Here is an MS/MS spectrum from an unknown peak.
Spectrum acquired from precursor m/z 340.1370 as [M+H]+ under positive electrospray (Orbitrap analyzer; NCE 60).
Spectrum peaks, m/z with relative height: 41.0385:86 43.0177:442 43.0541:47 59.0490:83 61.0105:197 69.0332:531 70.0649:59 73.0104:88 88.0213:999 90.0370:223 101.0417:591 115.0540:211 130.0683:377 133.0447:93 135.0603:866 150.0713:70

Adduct [M+H]+ -> M = 340.1370 - 1.0073 = 339.1297 Da
For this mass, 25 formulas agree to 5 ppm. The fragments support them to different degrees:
C11H23FN5O2PS +0.9 ppm, 94%
C20H21NO2S +1.2 ppm, 79%
C17H22FNO3S -2.1 ppm, 100%
C10H19F2N7O2S +2.4 ppm, 94%
Formula C17H22FNO3S matches the most product ion signal (-2.1 ppm, 7 rings plus double bonds).
Explained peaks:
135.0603 C9H8F+, loss of C8H15NO3S
101.0417 C5H9S+, loss of C12H14FNO3
88.0213 C3H6NS+, loss of C14H17FO3
69.0332 C4H5O+, loss of C13H18FNO2S
43.0177 C2H3O+, loss of C15H20FNO2S
The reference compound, c1cccc(C2CCN(C(=O)C(C)(C)OC(C)=O)CCS2)c1F, has the formula C17H22FNO3S.
